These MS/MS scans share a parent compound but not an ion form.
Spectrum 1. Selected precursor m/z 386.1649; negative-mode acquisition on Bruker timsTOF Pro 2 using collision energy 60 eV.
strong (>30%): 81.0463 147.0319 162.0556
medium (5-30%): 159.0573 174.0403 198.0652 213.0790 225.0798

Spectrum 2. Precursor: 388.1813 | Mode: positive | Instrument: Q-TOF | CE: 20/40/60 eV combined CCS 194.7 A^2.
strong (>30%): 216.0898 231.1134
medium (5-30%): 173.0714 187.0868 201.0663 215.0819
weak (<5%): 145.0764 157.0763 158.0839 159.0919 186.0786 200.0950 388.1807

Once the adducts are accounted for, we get 387.1722 from 386.1649 as [M-H]-, 387.1740 from 388.1813 as [M+H]+.
formula	C19H25N5O2S
fragments	from the [M-H]- precursor, 162.0556 C9H8NO2-; 81.0463 C4H5N2-
smiles	O(C)c1cc(OC)cc(C(Nc2nc(CC(C)C)ns2)c2nccn2C)c1
